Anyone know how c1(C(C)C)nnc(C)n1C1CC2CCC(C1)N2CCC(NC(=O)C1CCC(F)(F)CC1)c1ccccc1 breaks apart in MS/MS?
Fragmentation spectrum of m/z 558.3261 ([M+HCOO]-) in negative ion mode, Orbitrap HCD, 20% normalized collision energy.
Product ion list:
44.9975 | 0.27
492.3104 | 0.06
512.3182 | 1.00 <C29H40F2N5O->
